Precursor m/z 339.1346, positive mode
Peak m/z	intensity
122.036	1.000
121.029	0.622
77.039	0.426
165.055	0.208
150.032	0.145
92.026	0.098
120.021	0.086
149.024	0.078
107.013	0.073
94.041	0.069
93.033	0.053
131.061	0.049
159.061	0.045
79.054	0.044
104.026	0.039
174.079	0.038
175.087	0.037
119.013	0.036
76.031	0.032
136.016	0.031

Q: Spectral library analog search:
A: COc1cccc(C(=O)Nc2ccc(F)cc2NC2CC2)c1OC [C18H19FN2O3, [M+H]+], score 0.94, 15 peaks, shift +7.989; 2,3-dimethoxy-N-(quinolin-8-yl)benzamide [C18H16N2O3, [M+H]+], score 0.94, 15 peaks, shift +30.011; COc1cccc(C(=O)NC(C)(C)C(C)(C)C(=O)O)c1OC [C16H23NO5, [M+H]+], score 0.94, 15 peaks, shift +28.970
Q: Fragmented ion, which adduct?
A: [M+H]+
Q: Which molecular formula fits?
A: C19H18N2O4
Q: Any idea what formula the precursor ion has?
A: C19H19N2O4+
Q: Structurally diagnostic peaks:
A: 77.039 = phenyl
Q: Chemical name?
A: 2,3-dimethoxy-N-[3-(5-methyl-1,3-oxazol-2-yl)phenyl]benzamide
Q: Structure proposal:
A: c1(NC(=O)c2cccc(OC)c2OC)cccc(-c2ncc(C)o2)c1
Q: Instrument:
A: Bruker timsTOF Pro 2
Q: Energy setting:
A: 60 eV
Q: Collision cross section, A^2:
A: 186.8
